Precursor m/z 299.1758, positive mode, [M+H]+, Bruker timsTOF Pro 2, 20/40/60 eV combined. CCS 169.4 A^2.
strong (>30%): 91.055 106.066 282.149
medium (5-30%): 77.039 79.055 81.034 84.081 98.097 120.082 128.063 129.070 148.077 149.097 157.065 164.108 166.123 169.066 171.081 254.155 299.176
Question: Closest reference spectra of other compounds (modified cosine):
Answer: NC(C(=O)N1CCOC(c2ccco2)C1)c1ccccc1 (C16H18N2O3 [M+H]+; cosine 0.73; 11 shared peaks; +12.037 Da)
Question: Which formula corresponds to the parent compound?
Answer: C18H22N2O2
Question: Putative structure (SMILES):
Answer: N1(C(=O)C(N)c2ccccc2)CCC(C)CC1c1ccco1
